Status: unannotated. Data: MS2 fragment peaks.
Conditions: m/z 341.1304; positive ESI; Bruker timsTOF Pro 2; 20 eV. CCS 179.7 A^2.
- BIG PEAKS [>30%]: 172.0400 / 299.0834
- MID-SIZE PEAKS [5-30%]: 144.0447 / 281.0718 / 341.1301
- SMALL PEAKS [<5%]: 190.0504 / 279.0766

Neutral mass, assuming [M+H]+: 341.1304 - 1.0073 = 340.1231 Da.
For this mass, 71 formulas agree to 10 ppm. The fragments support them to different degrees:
C12H17FN8OS +0.3 ppm, 100%
C10H19F2N6O3P +2.0 ppm, 100%
C19H17FN2O3 +2.4 ppm, 100%
C14H18ClFN6O +4.9 ppm, 100%
Fragments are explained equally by C19H17FN2O3 and C12H17FN8OS; identified formula C19H17FN2O3 (+2.4 ppm, RDBE 12).
MS2 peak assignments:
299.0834 C16H12FN2O3+, loss of propene (C3H6)
281.0718 C16H10FN2O2+, loss of C3H8O
144.0447 C9H6NO+, loss of C10H12FNO2
The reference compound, CC(C)Oc1ccc(F)cc1NC(=O)c1cc2ccccc2c(=O)[nH]1, has the formula C19H17FN2O3.
